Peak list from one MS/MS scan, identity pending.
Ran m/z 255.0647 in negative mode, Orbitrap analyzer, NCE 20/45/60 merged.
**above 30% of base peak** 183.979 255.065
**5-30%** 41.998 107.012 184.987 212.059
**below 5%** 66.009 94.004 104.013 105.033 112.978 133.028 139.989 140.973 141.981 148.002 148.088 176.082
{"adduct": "[M-H]-", "neutral_mass": "256.0727", "precursor_ion": "C10H12ClN4O2-", "fragments": "184.987 C5H2ClN4O2-, 183.979 C5HClN4O2-, 41.998 CNO-", "diagnostic_ions": "41.998 = cyanate", "formula": "C10H13ClN4O2", "rdbe": "6", "class": "Organoheterocyclic compounds > Imidazopyrimidines > Purines and purine derivatives", "groups": "imidazole, pyrimidine, aryl chloride", "smiles": "CCCCCn1c(=O)[nH]c(=O)c2[nH]c(Cl)nc21"}
